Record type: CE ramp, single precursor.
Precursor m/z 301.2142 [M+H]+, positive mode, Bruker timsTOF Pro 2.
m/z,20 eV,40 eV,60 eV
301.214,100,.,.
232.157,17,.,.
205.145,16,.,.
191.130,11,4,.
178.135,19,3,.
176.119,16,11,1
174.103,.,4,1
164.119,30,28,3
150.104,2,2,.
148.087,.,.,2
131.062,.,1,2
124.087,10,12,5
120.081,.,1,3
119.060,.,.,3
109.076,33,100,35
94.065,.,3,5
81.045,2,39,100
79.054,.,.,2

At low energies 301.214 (C16H25N6+) dominates the spectrum; 81.045 (C4H5N2+) does so at high energies.
Main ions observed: 205.145 C11H17N4+, 191.130 C10H15N4+, 178.135 C10H16N3+, 176.119 C10H14N3+, 164.119 C9H14N3+, 124.087 C6H10N3+, 109.076 C6H9N2+, 81.045 C4H5N2+
Which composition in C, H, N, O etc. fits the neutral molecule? C16H24N6
Output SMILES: CCn1nccc1CN1CCCC1c1ccc(N(C)C)nn1
